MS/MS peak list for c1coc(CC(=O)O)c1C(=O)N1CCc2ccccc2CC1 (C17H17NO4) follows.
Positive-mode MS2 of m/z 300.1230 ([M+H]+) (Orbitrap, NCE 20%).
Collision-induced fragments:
109.0283 (37.1)
125.0231 (14.1)
146.0964 (2.5)
148.1119 (38.1)
153.0180 (11.6)
254.1173 (57.9)
282.1123 (100.0)
300.1229 (62.4)
